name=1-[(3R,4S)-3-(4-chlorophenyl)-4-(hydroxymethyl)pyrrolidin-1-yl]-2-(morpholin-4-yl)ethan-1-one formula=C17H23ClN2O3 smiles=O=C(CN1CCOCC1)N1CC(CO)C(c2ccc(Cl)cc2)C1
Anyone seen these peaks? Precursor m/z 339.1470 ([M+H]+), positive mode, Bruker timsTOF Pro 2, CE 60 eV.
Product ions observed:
DOMINANT (30-100%): [100.0765 [C5H10NO+]]
INTERMEDIATE (5-30%): [70.0654 [C4H8N+] / 72.0812 [C4H10N+]]
CCS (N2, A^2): 186.7
